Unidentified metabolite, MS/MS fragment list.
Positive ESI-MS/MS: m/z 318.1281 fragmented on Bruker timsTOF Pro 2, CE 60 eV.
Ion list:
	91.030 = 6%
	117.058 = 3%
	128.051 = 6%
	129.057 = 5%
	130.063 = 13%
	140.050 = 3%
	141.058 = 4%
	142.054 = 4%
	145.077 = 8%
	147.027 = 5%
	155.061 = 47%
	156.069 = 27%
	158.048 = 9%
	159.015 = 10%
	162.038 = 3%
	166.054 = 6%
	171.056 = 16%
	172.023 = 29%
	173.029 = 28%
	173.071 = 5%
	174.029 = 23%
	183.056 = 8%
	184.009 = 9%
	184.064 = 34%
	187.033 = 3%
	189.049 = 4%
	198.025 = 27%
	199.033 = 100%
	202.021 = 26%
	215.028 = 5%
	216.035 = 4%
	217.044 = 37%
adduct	[M+H]+
formula	C16H19N3O2S
smiles	Cc1cc(-c2ncccc2NC(=O)N(CCO)C2CC2)cs1
